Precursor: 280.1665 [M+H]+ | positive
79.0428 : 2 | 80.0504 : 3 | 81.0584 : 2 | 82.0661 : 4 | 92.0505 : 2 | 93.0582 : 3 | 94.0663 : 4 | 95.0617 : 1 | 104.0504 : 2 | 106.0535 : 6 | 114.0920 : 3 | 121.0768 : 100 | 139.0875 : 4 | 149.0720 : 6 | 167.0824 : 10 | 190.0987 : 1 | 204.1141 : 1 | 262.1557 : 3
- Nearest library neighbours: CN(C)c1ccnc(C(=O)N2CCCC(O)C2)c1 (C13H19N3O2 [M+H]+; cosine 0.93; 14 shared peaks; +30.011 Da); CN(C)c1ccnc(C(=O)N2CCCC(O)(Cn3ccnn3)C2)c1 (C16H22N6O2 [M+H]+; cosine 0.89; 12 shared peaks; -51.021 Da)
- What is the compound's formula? C14H21N3O3
- Which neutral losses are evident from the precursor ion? H2O (water) to 262.1557
- Can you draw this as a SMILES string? COC1CC(CO)N(C(=O)c2cc(N(C)C)ccn2)C1
- Instrument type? Bruker timsTOF Pro 2
- Which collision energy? 40 eV
- Collision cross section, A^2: 165.0
